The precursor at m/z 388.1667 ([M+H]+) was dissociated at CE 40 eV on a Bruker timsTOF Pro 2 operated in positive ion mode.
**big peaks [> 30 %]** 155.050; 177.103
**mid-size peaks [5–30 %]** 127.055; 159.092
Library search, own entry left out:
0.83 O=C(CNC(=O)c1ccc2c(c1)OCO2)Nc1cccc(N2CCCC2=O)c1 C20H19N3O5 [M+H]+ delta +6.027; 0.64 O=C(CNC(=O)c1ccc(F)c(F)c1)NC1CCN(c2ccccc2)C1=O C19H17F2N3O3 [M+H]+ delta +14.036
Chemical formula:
C23H21N3O3
Unsaturation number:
15
What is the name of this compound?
2-[(naphthalen-2-yl)formamido]-N-[2-(2-oxopyrrolidin-1-yl)phenyl]acetamide
Give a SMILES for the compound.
O=C(CNC(=O)c1ccc2ccccc2c1)Nc1ccccc1N1CCCC1=O
